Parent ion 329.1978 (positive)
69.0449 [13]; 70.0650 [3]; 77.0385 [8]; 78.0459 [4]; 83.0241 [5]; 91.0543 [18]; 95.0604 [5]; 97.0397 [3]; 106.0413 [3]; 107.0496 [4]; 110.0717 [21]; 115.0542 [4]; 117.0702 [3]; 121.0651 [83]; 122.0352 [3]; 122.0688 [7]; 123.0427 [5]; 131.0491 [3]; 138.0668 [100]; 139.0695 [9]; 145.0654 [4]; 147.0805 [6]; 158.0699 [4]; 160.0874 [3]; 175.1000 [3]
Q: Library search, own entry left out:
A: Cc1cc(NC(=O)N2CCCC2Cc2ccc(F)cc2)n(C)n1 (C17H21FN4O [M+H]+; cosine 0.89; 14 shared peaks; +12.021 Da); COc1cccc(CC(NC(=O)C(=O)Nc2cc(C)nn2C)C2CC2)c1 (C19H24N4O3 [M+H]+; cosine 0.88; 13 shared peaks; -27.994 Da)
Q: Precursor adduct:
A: [M+H]+
Q: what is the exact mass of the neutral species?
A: 328.1899
Q: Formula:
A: C18H24N4O2
Q: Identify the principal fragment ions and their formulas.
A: 138.0668 C6H8N3O+; 121.0651 C8H9O+; 110.0717 C5H8N3+; 91.0543 C7H7+; 69.0449 C3H5N2+
Q: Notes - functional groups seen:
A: methoxy; urea; benzene ring; pyrrolidine; pyrazole
Q: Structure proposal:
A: COc1ccc(CC2CCCN2C(=O)Nc2cc(C)nn2C)cc1
Q: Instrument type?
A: Bruker timsTOF Pro 2
Q: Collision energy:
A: 60 eV
Q: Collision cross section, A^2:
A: 175.9
